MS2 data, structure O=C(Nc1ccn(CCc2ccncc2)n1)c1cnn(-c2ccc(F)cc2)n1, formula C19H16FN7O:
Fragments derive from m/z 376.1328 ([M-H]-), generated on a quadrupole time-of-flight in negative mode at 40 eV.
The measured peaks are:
90.035	21	C6H4N-
108.020	317	C4H2N3O-
110.041	999
135.036	450
162.047	330	C8H5FN3-
271.075	83	C12H8FN6O-
Collision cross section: 201.4
